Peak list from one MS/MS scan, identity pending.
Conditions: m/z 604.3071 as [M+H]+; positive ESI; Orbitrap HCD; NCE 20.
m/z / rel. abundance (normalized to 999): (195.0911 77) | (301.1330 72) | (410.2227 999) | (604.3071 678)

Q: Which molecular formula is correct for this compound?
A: C40H37N5O
Q: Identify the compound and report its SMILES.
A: c1ccc(Cn2c(-c3ccc(OCC(C4CCNCC4)n4c(-c5ccccc5)nc5ccccc54)cc3)nc3ccccc32)cc1
Q: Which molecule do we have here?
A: Deltarasin
